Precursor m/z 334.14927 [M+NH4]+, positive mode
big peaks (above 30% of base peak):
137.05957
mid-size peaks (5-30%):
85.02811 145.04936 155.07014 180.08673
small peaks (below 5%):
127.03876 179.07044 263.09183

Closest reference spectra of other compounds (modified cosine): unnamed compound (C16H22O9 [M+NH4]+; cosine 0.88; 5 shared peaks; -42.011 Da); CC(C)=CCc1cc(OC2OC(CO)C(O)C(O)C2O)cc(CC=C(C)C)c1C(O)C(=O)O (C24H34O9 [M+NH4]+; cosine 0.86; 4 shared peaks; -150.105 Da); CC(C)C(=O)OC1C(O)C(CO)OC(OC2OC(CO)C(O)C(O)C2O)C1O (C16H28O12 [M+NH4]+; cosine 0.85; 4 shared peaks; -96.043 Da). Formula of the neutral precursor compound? C14H20O8. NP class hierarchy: Shikimates and Phenylpropanoids / Phenylethanoids (C6-C2) / Phenylethanoids. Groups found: phenol, alcohol, glycoside, benzene ring. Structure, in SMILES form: OCCc1ccc(OC2OC(CO)C(O)C(O)C2O)c(O)c1. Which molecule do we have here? 2-Hydroxy-4-(2-hydroxyethyl)phenyl-beta-D-glucopyranoside. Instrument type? Orbitrap ID-X. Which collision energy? 20% (normalized).
